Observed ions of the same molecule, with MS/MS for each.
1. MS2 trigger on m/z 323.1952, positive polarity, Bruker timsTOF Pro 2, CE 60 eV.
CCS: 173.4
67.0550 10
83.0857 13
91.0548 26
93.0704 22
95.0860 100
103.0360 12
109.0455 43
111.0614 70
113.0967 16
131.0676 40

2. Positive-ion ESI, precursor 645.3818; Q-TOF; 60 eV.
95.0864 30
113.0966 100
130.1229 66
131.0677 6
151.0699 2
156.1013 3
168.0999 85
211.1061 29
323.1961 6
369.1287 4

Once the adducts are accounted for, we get 322.1879 from 323.1952 as [M+H]+; 322.1873 from 645.3818 as [2M+H]+.
{"formula": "C15H25F3N2O2", "fragments": "from the [M+H]+ precursor, 131.0676 C7H9F2+; 113.0967 C7H13O+; 95.0860 C7H11+; 93.0704 C7H9+; 83.0857 C6H11+", "name": "1-[1-(oxan-4-yl)ethyl]-3-[3-(trifluoromethyl)cyclohexyl]urea", "smiles": "N(C(=O)NC1CCCC(C(F)(F)F)C1)C(C)C1CCOCC1"}
